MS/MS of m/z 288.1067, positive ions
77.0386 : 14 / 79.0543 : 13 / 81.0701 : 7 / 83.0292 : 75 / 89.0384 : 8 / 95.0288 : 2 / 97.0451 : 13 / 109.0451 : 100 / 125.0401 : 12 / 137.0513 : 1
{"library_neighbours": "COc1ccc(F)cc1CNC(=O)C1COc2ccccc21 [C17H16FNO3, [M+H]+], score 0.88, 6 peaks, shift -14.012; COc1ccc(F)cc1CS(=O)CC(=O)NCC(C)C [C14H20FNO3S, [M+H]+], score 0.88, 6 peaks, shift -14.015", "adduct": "[M+H]+", "formula": "C13H18FNO3S", "smiles": "Cc1ccc(S(=O)(=O)NCCC2CCCO2)c(F)c1", "instrument": "Bruker timsTOF Pro 2", "collision_energy": "60 eV", "ccs": "159.1"}
